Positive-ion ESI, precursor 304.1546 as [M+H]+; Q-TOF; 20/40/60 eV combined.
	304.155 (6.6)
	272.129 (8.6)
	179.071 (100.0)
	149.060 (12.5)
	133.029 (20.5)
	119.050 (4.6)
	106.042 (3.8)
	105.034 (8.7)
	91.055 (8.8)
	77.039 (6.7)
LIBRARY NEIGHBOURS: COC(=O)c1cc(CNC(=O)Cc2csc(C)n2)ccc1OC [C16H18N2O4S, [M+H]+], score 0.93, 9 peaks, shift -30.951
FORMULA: C17H21NO4
RDBE: 8
SMILES: COC(=O)c1cc(CNC(=O)CC2C=CCC2)ccc1OC
NAME: methyl 5-{[2-(cyclopent-2-en-1-yl)acetamido]methyl}-2-methoxybenzoate
